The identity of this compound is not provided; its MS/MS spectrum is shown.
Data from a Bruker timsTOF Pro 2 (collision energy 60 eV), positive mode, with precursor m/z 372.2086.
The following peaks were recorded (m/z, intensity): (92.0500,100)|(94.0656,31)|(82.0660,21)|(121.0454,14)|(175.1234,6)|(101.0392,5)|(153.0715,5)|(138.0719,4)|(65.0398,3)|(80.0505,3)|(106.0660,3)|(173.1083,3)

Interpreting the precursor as [M+H]+ gives M = 372.2086 - 1.0073, i.e. 371.2013 Da.
Formula: C21H26FN3O2, +1.1 ppm, RDBE 10 (one of 52 candidates at 10 ppm).
Candidate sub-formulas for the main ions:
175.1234 C11H15N2+, loss of C10H12FNO2
153.0715 C9H10FO+, loss of C12H17N3O
138.0719 C8H9FN+, loss of C13H18N2O2
121.0454 C8H6F+, loss of C13H21N3O2
94.0656 C6H8N+, loss of C15H19FN2O2
92.0500 C6H6N+, loss of C15H21FN2O2
82.0660 C5H8N+, loss of C16H19FN2O2
The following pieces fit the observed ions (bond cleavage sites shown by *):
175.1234 *C1CCN(Cc2cccnc2)CC1
153.0715 *C(C)(OC)c1ccccc1F
121.0454 *C(*)(C)c1ccccc1F
94.0656 *Cc1cccnc1
Note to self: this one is COC(C)(C(=O)NC1CCN(Cc2cccnc2)CC1)c1ccccc1F, C21H26FN3O2.
